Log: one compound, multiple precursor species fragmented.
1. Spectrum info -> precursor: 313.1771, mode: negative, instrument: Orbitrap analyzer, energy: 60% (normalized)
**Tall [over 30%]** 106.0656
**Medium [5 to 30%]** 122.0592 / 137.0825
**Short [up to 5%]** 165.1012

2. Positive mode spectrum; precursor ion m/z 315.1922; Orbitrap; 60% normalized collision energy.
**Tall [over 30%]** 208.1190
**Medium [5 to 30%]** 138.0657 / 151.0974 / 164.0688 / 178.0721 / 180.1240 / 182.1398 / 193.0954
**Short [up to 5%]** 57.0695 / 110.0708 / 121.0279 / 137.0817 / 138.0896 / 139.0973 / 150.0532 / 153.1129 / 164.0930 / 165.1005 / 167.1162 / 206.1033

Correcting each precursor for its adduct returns 314.1844 from 313.1771 as [M-H]-; 314.1849 from 315.1922 as [M+H]+.
1. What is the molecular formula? C16H22N6O
2. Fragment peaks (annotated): from the [M+H]+ precursor, 208.1190 C9H14N5O+, 193.0954 C8H11N5O+, 180.1240 C8H14N5+, 164.0688 C7H8N4O+, 151.0974 C7H11N4+
3. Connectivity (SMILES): Cc1ccccc1NC(=O)Nc1cnc(N(C)C)nc1N(C)C
